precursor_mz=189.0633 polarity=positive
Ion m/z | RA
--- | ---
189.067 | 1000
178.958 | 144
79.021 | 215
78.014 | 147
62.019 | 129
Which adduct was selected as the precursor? [M+Na]+
Possible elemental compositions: C8H10N2O2 (-0.9 ppm)
What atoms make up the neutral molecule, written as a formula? C8H10N2O2
Instrument: Orbitrap ID-X
Collision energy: NCE 20
